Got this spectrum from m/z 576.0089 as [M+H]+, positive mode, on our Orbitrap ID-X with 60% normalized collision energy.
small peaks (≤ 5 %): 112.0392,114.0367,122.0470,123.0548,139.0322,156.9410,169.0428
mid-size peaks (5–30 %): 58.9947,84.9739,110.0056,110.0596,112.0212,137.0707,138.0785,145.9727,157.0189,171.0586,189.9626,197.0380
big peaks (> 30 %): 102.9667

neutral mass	575.0021
precursor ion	C17H18N7O8S4+
fragments	189.9626 C5H4NO3S2+, 145.9727 C4H4NOS2+, 112.0212 C5H6NS+, 102.9667 C3H3S2+, 84.9739 C3HOS+
formula	C17H17N7O8S4
rdbe	13
class	Organoheterocyclic compounds > Lactams > Beta lactams
groups	carboxylic acid; amide; lactam; methoxy; thioether
smiles	COC1(NC(=O)C2SC(=C(C(N)=O)C(=O)O)S2)C(=O)N2C(C(=O)O)=C(CSc3nnnn3C)CSC21
name	cefotetan
